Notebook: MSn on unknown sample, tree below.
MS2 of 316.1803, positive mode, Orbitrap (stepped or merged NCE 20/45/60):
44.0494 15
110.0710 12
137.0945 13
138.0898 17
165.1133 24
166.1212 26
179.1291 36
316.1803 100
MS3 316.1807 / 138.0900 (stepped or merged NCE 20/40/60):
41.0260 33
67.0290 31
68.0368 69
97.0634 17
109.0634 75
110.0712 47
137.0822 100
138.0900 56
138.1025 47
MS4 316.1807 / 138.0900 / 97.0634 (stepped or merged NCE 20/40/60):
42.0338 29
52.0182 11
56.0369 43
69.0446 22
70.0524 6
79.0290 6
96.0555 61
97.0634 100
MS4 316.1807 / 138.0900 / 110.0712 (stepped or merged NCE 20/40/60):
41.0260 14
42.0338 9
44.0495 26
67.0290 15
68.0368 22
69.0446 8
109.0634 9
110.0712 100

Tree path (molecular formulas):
C13H26N5O2S+, minus C7H16NO2S gives C6H10N4+, minus C2H3N gives C4H7N3+
C13H26N5O2S+, minus C7H16NO2S gives C6H10N4+, minus CH2N gives C5H8N3+
Ionization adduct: [M+H]+
Formula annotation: C13H25N5O2S
Structure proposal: CCCCS(=O)(=O)NCCNc1cc(NCC)nc(C)n1
